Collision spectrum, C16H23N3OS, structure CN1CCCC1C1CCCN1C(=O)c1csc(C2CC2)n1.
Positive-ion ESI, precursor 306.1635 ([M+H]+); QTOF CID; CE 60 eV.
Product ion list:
              Ion m/z    Relative intensity                 label
-----------------------------------------------------------------
              77.0386                   110                 C6H5+
              79.0542                   181                 C6H7+
              80.0496                   112                C5H6N+
              82.0650                    71                C5H8N+
              84.0808                   236               C5H10N+
              91.0543                    86                 C7H7+
              96.0806                    68               C6H10N+
              97.0107                   278
             110.0965                   106               C7H12N+
             124.0221                   345               C6H6NS+
             152.0169                   999              C7H6NOS+
Ion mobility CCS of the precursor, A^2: 173.2
